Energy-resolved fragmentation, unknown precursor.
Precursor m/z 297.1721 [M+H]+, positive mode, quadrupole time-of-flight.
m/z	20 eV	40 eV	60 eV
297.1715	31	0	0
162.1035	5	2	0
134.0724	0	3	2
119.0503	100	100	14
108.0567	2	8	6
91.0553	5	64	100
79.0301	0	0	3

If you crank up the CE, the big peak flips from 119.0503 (C8H7O+) to 91.0553 (C7H7+).
Question: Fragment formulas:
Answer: 119.0503 C8H7O+, 91.0553 C7H7+
Question: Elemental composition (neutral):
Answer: C17H20N4O
Question: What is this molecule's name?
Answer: 2-methyl-N-[1-(pyrazin-2-yl)piperidin-4-yl]benzamide
Question: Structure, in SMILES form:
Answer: Cc1ccccc1C(=O)NC1CCN(c2cnccn2)CC1
